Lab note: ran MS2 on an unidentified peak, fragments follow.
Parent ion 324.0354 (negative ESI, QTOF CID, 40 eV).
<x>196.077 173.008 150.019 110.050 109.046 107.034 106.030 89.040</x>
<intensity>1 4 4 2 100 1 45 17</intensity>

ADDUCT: [M-H]-
FORMULA: C14H12FNO5S
GROUPS: carboxylic acid, phenol, aniline nitrogen, sulfonamide, benzene ring, aryl fluoride
SMILES: O=C(O)c1ccc(NS(=O)(=O)c2c(C)cccc2F)c(O)c1
NAME: 4-(2-fluoro-6-methylbenzenesulfonamido)-3-hydroxybenzoic acid
